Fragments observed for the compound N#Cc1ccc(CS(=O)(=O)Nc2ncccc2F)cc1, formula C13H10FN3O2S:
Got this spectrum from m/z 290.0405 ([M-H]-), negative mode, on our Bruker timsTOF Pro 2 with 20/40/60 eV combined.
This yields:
- >30%: 89.0142 90.0221 110.0283 290.0405
- 5-30%: 102.0345 109.0204 111.0357 146.0245 173.9904 177.9967 206.0722 222.0671 226.0784 270.0339
- <5%: 211.0671
Ion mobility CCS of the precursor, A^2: 161.7
